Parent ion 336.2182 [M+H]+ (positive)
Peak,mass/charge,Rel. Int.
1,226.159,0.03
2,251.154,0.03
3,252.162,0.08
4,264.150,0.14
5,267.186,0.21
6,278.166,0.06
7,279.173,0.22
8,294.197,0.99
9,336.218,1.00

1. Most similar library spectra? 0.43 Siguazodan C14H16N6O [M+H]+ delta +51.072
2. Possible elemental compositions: C20H25N5 (-0.2 ppm), C16H30FNO5 (+0.4 ppm), C17H34FNS2 (-2.2 ppm); 8 CHNOPSFCl formulas within 5 ppm
3. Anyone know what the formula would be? C20H25N5
4. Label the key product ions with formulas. 294.197 C19H24N3+; 279.173 C18H21N3+; 278.166 C18H20N3+; 267.186 C18H23N2+; 252.162 C17H20N2+
5. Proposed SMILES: n1c(C(N)=NC#N)cc(C(C)(C)C)cc1-c1cc(C(C)(C)C)ccn1
6. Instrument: Orbitrap ID-X
7. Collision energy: stepped or merged NCE 20/45/60
